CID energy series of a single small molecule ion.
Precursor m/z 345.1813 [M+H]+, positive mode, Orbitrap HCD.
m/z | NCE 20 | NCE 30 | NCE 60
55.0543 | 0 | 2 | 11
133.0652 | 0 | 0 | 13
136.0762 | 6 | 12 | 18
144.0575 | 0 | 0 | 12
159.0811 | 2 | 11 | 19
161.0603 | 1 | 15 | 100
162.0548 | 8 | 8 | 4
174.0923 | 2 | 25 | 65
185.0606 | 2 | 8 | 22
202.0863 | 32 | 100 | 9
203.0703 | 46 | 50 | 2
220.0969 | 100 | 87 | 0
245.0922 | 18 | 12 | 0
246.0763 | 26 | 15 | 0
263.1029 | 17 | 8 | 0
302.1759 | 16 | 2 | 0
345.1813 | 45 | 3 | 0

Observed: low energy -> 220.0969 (C12H14NO3+) base peak; high energy -> 161.0603 (C10H9O2+) base peak.
- Determine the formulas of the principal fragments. 302.1759 C18H24NO3+; 263.1029 C13H15N2O4+; 246.0763 C13H12NO4+; 245.0922 C13H13N2O3+; 220.0969 C12H14NO3+; 203.0703 C12H11O3+; 202.0863 C12H12NO2+; 185.0606 C12H9O2+
- Formula: C19H24N2O4
- What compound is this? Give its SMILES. COc1ccc(C2NC(=O)NC(C)=C2C(=O)OC2CCCC2C)cc1
